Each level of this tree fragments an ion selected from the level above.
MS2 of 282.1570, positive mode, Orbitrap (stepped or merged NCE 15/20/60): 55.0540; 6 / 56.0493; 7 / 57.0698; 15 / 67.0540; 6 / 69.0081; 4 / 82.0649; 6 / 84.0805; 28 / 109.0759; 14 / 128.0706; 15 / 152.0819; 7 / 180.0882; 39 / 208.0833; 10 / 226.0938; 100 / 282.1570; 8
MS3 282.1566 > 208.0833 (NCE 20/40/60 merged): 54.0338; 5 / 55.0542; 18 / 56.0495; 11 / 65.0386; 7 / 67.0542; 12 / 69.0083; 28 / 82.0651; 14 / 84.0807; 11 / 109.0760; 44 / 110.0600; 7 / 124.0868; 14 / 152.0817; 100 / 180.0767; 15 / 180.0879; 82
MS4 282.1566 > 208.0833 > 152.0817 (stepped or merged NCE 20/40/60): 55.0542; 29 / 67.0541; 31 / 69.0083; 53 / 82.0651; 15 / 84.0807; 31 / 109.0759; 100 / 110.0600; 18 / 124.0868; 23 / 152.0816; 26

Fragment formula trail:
C12H20N5O3+ -(C4H10O)-> C8H10N5O2+ -(CN2O)-> C7H10N3O+
Precursor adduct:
[M+H]+
Best-fit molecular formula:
C12H19N5O3
Translate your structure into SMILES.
CC(C)(C)n1nnc(C(=O)N2CCCCC2C(=O)O)n1
